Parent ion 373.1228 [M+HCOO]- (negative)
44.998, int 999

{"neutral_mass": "328.1245", "candidate_formulas": "C18H20N2O2S (+0.1 ppm), C18H17F5 (-1.4 ppm), C13H23F3N2S2 (-2.7 ppm), C12H23Cl2FN4O (+4.0 ppm), C11H23ClFN4O2P (+4.5 ppm); 30 CHNOPSFCl formulas within 5 ppm", "formula": "C18H20N2O2S", "rdbe": "10", "groups": "amide; benzene ring; pyrrolidine; thiophene", "smiles": "NC(=O)c1csc(C(=O)N2CCCC2CCc2ccccc2)c1", "instrument": "Orbitrap ID-X", "collision_energy": "20% (normalized)"}
